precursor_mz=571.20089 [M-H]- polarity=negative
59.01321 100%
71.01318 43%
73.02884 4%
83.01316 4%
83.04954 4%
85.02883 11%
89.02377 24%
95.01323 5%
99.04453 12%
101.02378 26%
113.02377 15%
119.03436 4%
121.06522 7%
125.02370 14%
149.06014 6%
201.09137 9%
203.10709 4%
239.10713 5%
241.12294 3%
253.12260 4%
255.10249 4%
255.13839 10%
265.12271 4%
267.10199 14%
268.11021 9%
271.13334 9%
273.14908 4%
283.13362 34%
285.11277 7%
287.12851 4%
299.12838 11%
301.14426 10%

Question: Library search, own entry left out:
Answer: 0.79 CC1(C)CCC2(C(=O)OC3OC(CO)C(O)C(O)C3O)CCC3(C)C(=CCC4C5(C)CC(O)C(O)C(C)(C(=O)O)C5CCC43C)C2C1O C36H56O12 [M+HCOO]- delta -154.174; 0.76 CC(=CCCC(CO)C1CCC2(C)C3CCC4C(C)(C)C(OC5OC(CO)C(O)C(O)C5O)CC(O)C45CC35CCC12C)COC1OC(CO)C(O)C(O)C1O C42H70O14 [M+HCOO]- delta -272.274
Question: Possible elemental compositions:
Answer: C18H36F3N4O11P (+2.0 ppm), C31H32N4O5S (-2.1 ppm), C24H38ClN6O4PS (-3.4 ppm), C26H36O14 (-4.1 ppm); 317 CHNOPSFCl formulas within 5 ppm
Question: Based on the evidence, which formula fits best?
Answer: C26H36O14
Question: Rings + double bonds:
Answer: 9
Question: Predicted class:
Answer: Lipids and lipid-like molecules > Prenol lipids
Question: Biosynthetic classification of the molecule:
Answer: Terpenoids / Triterpenoids / Quassinoids
Question: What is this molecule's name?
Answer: Eurycomanol 2-O-
Question: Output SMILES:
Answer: C12CC3OC(=O)C(O)C4(O)C(=C)C(O)C5(O)OCC34C5C1(C)C(O)C(OC1OC(CO)C(O)C(O)C1O)C=C2C
Question: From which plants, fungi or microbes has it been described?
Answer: Eurycoma longifolia
Question: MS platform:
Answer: Orbitrap ID-X
Question: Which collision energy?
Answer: NCE 60%
